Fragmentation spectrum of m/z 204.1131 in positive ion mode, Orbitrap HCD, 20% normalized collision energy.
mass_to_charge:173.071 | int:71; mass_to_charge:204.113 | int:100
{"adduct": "[M+H]+", "candidate_formulas": "C11H13N3O (-0.2 ppm)", "formula": "C11H13N3O", "precursor_ion": "C11H14N3O+", "neutral_losses": "CH5N (methylamine) to 173.071", "class": "Benzimidazoles", "smiles": "CNC1Cc2cccc3[nH]c(=O)n(c23)C1", "name": "Sumanirole"}
